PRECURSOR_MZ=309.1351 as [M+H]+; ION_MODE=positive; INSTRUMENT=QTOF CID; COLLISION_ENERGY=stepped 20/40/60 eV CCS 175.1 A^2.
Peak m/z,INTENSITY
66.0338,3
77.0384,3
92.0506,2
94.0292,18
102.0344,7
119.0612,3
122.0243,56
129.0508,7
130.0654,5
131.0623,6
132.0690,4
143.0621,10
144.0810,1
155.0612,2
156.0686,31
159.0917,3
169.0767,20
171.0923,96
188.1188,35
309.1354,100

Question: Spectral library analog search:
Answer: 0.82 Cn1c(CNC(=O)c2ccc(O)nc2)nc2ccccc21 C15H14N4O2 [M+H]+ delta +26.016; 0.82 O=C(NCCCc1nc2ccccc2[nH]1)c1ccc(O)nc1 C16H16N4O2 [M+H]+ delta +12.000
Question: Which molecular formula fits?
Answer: C17H16N4O2
Question: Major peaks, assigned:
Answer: 188.1188 C11H14N3+; 171.0923 C11H11N2+; 122.0243 C6H4NO2+
Question: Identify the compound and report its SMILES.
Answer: O=C(NCc1nc2ccccc2n1C1CC1)c1ccc(O)nc1
